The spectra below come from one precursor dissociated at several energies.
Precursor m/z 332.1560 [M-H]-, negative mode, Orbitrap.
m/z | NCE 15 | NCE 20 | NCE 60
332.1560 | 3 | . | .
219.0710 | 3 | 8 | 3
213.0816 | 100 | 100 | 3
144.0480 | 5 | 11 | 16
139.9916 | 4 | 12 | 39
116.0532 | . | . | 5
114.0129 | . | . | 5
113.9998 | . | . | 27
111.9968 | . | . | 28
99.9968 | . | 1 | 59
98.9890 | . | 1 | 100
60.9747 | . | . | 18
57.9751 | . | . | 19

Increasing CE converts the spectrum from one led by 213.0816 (C8H13N4OS-) to one led by 98.9890 (C2HN3S-).
- Elemental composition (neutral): C16H23N5OS
- Write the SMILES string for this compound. Cc1ccc(CNn2cnnc2SCC(=O)NC(C)(C)C)cc1
